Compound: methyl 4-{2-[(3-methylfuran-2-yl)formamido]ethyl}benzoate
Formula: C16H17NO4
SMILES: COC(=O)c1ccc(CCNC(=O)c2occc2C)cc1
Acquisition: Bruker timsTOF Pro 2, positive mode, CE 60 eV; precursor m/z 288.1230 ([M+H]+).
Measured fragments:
  Ion m/z intensity
===================
   77.040        62
   81.035         4
   91.055        28
  102.047         7
  103.055       100
  109.029        58
  115.055         5
  131.050        17
